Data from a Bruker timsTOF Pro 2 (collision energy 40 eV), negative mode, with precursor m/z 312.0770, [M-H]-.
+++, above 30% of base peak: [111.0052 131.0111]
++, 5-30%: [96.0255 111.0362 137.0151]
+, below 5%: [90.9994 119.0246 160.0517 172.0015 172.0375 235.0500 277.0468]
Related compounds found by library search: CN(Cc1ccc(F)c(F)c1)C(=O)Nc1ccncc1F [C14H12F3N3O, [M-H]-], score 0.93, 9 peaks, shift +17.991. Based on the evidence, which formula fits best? C14H11F4N3O. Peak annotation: 277.0468 C13H6F3N3O-, 160.0517 C8H6N3O-, 131.0111 C6H2F3-, 119.0246 C6H3N2O-, 111.0362 C5H4FN2-, 111.0052 C6HF2-, 96.0255 C5H3FN-. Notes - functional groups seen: urea; benzene ring; pyridine; aryl fluoride. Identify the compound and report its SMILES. CN(Cc1cc(F)c(F)c(F)c1)C(=O)Nc1ccncc1F.
